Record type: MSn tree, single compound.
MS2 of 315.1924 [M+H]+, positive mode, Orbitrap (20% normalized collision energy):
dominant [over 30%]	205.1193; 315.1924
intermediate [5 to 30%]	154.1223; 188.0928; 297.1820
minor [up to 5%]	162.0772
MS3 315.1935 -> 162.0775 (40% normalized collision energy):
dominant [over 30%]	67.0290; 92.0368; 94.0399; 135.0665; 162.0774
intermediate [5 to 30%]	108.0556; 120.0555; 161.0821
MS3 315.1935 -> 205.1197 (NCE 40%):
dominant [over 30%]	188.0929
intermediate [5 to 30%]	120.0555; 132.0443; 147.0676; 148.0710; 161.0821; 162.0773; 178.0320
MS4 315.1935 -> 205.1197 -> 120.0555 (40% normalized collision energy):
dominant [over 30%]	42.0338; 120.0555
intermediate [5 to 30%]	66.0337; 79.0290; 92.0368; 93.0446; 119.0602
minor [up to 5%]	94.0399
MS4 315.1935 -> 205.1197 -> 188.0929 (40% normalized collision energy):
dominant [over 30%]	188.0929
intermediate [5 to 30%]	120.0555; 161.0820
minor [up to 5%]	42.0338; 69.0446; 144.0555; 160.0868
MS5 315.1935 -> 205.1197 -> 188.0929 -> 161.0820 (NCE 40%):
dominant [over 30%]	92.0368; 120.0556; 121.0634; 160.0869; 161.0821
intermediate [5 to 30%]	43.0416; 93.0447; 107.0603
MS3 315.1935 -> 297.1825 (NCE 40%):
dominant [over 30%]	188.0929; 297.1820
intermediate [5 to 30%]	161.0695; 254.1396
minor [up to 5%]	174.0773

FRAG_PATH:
C16H23N6O+ -(C9H15NO)-> C7H8N5+
C16H23N6O+ -(C7H10O)-> C9H13N6+ -(C3H7N3)-> C6H6N3+
C16H23N6O+ -(C7H10O)-> C9H13N6+ -(H3N)-> C9H10N5+ -(CHN)-> C8H9N4+
C16H23N6O+ -(H2O)-> C16H21N6+
FORMULA	C16H22N6O
SMILES	O=C(NCCNc1ccc(-n2cccn2)nn1)C1CCCCC1
